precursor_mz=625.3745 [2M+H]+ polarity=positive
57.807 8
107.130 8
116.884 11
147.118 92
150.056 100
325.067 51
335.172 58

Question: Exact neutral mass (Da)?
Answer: 312.1838
Question: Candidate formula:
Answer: C19H24N2O2
Question: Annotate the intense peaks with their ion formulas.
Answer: 150.056 C8H8NO2+; 147.118 C11H15+
Question: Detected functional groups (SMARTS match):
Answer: amide; benzene ring; pyridine
Question: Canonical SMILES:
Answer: CCc1ccc(C(C)(C)NC(=O)Cn2ccc(C)cc2=O)cc1
Question: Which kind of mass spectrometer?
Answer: Bruker timsTOF Pro 2
Question: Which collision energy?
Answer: 40 eV
Question: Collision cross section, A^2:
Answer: 238.5
